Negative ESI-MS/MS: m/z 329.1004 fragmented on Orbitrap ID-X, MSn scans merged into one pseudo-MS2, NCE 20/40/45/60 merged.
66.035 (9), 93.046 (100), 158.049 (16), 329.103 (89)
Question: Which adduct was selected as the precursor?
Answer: [M]-
Question: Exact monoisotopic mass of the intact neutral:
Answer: 329.0998
Question: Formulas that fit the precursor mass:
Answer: C17H16FN3OS (+0.1 ppm), C19H17ClFNO (+4.8 ppm), C8H17ClFN7O4 (-4.9 ppm); 30 CHNOPSFCl formulas within 5 ppm
Question: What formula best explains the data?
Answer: C17H16FN3OS
Question: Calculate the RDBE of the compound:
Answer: 11
Question: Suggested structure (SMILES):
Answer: Cc1nc(C(=O)NCCn2cccc2)c(-c2ccc(F)cc2)s1
Question: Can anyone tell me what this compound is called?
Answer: 5-(4-fluorophenyl)-2-methyl-N-[2-(1H-pyrrol-1-yl)ethyl]-1,3-thiazole-4-carboxamide
